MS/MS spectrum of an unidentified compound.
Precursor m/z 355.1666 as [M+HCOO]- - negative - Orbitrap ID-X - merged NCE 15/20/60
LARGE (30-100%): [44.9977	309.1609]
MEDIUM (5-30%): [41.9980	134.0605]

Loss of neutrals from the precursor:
CH2O2 (formic acid from the adduct) to 309.1609
Neutral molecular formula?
C19H22N2O2
Structure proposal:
Cc1cccc(C(=O)NCC(C)NC(=O)c2cccc(C)c2)c1
